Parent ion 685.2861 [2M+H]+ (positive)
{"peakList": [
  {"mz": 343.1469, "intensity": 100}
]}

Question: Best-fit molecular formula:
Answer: C16H20F2N2O4
Question: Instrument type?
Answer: Bruker timsTOF Pro 2
Question: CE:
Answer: 20 eV
Question: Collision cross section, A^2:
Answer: 245.5
